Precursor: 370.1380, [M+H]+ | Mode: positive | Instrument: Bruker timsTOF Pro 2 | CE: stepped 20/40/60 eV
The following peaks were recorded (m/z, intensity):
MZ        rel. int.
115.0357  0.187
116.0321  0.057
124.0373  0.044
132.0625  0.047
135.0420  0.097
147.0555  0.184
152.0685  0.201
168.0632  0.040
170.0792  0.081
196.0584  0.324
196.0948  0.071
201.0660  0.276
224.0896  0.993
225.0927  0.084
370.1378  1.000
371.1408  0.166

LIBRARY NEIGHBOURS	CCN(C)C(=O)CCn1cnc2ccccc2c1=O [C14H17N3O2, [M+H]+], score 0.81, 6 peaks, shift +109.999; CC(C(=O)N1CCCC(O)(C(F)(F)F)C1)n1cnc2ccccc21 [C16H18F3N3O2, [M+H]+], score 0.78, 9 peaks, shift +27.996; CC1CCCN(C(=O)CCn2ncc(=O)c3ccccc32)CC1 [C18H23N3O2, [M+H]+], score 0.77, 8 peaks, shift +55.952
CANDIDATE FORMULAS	C17H18F3N3O3 (+1.9 ppm), C9H22F3N5O5S (+3.7 ppm), C17H21ClF5N (+6.7 ppm); 94 CHNOPSFCl formulas within 10 ppm
FORMULA	C17H18F3N3O3
FRAGMENTS	224.0896 C9H13F3NO2+, 201.0660 C11H9N2O2+, 196.0584 C7H9F3NO2+
SMILES	O=C(CCn1cnc2ccccc2c1=O)N1CCCC(O)(C(F)(F)F)C1
NAME	3-{3-[3-hydroxy-3-(trifluoromethyl)piperidin-1-yl]-3-oxopropyl}-3,4-dihydroquinazolin-4-one
